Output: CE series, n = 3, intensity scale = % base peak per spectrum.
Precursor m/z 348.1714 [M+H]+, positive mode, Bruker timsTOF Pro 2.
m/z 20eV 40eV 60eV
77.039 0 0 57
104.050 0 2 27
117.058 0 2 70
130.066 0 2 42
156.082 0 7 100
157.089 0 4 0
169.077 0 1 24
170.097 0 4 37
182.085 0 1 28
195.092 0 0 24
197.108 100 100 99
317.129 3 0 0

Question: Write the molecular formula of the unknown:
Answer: C21H21N3O2
Question: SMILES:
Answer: CNC(=O)c1ccccc1OCc1nn(-c2ccccc2)c2c1CCC2
